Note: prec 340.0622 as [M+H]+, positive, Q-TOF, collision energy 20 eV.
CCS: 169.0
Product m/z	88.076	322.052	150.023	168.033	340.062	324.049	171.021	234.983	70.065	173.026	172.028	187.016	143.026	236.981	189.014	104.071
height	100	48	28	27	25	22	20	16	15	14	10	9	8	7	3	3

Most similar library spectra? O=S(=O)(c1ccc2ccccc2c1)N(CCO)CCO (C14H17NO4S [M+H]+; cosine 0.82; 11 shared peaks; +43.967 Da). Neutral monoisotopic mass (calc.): 339.0543. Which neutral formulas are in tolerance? C13H13F4NO3S (-0.9 ppm), C15H11F2NO6 (-1.5 ppm), C12H18ClNO6S (+1.7 ppm), C13H14Cl2F3N3 (+9.5 ppm); 104 CHNOPSFCl formulas within 10 ppm. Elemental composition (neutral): C12H18ClNO6S. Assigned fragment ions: 322.052 C12H17ClNO5S+; 150.023 C4H8NO3S+; 88.076 C4H10NO+. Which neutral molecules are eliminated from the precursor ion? H2O (water) to 322.052. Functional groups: alcohol, methoxy, sulfonamide, benzene ring, aryl chloride. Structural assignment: COc1cc(S(=O)(=O)N(CCO)CCO)c(OC)cc1Cl.
